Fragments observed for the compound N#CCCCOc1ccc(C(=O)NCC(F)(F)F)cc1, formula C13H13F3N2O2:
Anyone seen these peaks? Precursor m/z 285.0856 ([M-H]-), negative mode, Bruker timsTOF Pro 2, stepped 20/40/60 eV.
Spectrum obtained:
Ion m/z | I(rel) % | ion
92.027 | 20 | 
118.031 | 69 | 
130.030 | 20 | C8H4NO-
158.025 | 18 | 
178.031 | 69 | C9H5FNO2-
217.035 | 13 | C9H6F3NO2-
265.080 | 26 | C13H11F2N2O2-
285.086 | 100 | C13H12F3N2O2-
Ion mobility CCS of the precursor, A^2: 169.0
